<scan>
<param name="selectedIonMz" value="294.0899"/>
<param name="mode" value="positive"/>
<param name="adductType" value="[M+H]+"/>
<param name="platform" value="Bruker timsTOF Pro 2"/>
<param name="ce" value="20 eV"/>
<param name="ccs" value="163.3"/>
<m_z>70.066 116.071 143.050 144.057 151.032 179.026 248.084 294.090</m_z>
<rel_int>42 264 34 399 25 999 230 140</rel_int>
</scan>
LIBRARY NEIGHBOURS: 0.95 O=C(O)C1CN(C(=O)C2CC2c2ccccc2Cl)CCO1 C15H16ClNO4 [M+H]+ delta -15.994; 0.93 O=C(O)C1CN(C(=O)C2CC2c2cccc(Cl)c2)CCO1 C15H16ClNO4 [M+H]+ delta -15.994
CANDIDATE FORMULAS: C8H15F4N3O2S (+1.8 ppm), C6H18ClFN5O3P (+2.2 ppm), C15H16ClNO3 (+2.6 ppm); 43 CHNOPSFCl formulas within 10 ppm
FORMULA: C15H16ClNO3
FRAGMENTS: 248.084 C14H15ClNO+, 179.026 C10H8ClO+, 143.050 C10H7O+, 116.071 C5H10NO2+, 70.066 C4H8N+
SMILES: OC(=O)C1CCCN1C(=O)C1CC1c1ccccc1Cl
